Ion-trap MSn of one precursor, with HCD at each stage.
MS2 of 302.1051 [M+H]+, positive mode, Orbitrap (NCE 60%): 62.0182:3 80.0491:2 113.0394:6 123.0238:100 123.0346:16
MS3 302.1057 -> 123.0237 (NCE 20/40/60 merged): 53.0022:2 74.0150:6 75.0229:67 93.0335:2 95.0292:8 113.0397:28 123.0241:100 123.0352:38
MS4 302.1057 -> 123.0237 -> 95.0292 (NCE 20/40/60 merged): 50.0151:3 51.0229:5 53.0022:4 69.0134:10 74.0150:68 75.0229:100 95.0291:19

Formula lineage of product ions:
C14H13FN5O2+ -(C7H9N5O)-> C7H4FO+ -(CO)-> C6H4F+
Q: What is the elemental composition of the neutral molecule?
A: C14H12FN5O2
Q: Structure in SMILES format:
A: Cc1nc2nc(NC(=O)c3ccccc3F)[nH]n2c(=O)c1C
